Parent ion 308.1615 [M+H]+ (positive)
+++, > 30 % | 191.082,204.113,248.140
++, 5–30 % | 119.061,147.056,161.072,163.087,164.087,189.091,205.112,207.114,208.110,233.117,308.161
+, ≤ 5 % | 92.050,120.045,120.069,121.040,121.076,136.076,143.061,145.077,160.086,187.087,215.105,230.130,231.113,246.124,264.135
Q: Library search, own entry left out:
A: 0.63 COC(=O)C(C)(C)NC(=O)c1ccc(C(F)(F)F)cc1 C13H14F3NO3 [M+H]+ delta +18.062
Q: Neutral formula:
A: C15H21N3O4
Q: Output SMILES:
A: N(C(=O)c1ccc(N2CCOCC2)nc1)C(C)(C)C(=O)OC
Q: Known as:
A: methyl 2-methyl-2-{[6-(morpholin-4-yl)pyridin-3-yl]formamido}propanoate
Q: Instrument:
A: Bruker timsTOF Pro 2
Q: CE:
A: 40 eV
Q: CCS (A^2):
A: 180.0
